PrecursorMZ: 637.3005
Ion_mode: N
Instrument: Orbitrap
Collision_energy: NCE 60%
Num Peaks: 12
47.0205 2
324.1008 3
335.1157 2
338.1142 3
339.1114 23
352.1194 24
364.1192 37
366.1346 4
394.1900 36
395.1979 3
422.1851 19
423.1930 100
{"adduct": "[M+HCOO]-", "formula": "C32H36N10O2", "name": "Targapremir-210", "smiles": "CN1CCN(c2ccc3nc(-c4ccc5nc(-c6cccc(OCCCC(=O)NCCCN=[N+]=[N-])c6)[nH]c5c4)[nH]c3c2)CC1"}
